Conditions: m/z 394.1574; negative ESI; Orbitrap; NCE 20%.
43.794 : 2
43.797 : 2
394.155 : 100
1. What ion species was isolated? [M-H]-
2. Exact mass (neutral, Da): 395.1645
3. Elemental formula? C22H22FN3O3
